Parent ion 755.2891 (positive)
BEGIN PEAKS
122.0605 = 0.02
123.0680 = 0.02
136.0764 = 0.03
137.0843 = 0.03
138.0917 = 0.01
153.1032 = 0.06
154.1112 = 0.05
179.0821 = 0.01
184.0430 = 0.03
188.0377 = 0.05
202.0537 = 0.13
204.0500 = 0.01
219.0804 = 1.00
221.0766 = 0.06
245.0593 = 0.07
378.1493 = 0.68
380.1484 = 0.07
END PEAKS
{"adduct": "[2M+H]+", "neutral_mass": "377.1409", "formula": "C18H23N3O4S", "groups": "amide; sulfone; urea; benzene ring", "smiles": "CNC(=O)C1CCS(=O)(=O)C12CN(C(=O)NC1Cc3ccccc3C1)C2", "instrument": "Bruker timsTOF Pro 2", "collision_energy": "20/40/60 eV combined", "ccs": "274.9"}
